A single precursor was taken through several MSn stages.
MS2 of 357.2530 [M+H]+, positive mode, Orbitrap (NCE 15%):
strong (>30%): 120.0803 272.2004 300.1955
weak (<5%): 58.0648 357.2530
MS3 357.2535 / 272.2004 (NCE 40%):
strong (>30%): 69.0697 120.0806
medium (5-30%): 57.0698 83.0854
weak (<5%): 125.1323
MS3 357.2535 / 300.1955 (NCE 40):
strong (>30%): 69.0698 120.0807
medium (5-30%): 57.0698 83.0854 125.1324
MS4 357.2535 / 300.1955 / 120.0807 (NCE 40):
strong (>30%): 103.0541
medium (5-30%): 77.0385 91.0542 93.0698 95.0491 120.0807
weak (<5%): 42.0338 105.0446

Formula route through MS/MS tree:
C22H33N2O2+, minus C4H7NO gives C18H26NO+
C22H33N2O2+, minus C3H7N gives C19H26NO2+, minus C11H16O2 gives C8H10N+
FORMULA: C22H32N2O2
SMILES: CC(C)C1CCC(C(=O)NC(Cc2ccccc2)C(=O)NC2CC2)CC1
